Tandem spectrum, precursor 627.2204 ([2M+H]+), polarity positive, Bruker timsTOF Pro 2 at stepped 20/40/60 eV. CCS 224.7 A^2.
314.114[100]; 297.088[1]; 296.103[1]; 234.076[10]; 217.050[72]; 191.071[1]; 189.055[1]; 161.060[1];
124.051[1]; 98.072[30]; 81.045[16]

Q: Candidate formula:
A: C16H15N3O4
Q: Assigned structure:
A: COc1ccc2c(CC(=O)NCc3cc[nH]n3)cc(=O)oc2c1
Q: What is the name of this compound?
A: 2-(7-methoxy-2-oxo-2H-chromen-4-yl)-N-[(1H-pyrazol-3-yl)methyl]acetamide
